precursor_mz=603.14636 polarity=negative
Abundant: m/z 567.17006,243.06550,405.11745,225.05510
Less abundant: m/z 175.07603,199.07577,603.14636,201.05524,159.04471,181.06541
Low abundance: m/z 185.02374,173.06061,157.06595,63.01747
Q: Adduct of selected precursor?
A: [M+Cl]-
Q: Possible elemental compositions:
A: C37H23F3N2O (+1.3 ppm), C26H32O14 (-4.0 ppm), C20H33ClF4N4O6S (+4.2 ppm); 344 CHNOPSFCl formulas within 5 ppm
Q: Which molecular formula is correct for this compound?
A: C26H32O14
Q: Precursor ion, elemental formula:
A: C26H32ClO14-
Q: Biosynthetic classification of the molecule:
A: Shikimates and Phenylpropanoids; Stilbenoids
Q: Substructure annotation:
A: phenol, alcohol, glycoside, benzene ring
Q: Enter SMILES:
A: C(O)C1OC(Oc2cc(O)cc(C=Cc3ccc(OC4OC(CO)C(O)C(O)C4O)cc3O)c2)C(O)C(O)C1O
Q: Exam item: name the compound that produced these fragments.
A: Mulberroside A
Q: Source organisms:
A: Morus alba, Morus nigra and others
Q: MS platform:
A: Orbitrap ID-X
Q: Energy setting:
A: merged NCE 15/20/60
